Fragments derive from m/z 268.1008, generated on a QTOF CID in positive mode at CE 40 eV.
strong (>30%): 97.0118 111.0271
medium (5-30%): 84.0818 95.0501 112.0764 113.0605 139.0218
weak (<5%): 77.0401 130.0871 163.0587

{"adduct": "[M+H]+", "formula": "C13H17NO3S", "precursor_ion": "C13H18NO3S+", "smiles": "CC(NC(=O)CCc1ccsc1)(C(=O)O)C1CC1"}
